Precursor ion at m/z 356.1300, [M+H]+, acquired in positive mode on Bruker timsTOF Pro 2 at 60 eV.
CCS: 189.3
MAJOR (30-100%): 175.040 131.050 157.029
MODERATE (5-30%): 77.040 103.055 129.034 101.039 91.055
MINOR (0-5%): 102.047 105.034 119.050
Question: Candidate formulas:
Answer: C17H19F2NO5 (-1.1 ppm), C20H18FNO4 (+2.1 ppm), C17H23Cl2N3O (+2.6 ppm), C10H19ClF5N5O (+8.2 ppm); 78 CHNOPSFCl formulas within 10 ppm
Question: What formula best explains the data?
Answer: C20H18FNO4
Question: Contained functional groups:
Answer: carboxylic acid, tertiary amine, benzene ring, pyrrolidine, furan, aryl fluoride
Question: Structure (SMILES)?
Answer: O=C(O)c1cc2cc(CN3CCC(Oc4cccc(F)c4)C3)ccc2o1
